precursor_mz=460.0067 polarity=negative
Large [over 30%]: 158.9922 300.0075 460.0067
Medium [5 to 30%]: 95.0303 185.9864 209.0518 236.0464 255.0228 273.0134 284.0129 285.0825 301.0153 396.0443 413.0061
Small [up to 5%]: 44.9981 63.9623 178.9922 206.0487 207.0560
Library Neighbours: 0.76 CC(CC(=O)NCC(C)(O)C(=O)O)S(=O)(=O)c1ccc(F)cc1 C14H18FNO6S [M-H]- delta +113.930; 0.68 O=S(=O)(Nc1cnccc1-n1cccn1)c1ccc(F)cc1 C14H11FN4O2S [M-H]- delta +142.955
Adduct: [M-H]-
Formula: C19H12FN3O6S2
Smiles: N#CC(=Cc1cccn1S(=O)(=O)c1cccc([N+](=O)[O-])c1)S(=O)(=O)c1ccc(F)cc1
Name: AMZ30
Instrument: Orbitrap ID-X
Collision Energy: NCE 45%
